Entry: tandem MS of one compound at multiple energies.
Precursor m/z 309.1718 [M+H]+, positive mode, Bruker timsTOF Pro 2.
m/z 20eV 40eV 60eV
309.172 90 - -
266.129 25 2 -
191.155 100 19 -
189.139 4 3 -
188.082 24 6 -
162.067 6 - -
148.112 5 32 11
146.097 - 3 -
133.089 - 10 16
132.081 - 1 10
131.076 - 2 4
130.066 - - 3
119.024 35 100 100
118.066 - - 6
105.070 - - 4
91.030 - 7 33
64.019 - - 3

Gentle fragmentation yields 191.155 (C12H19N2+) as the main ion, while stronger fragmentation makes 119.024 (C6H3N2O+) the main ion.
Label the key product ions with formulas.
266.129 C16H16N3O+; 191.155 C12H19N2+; 188.082 C10H10N3O+; 148.112 C10H14N+; 133.089 C9H11N+; 132.081 C9H10N+; 119.024 C6H3N2O+; 91.030 C5H3N2+
Anyone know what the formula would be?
C18H20N4O
Suggested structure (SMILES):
N#Cc1cc(C(=O)N2CCN(c3cc(C)ccc3C)CC2)c[nH]1
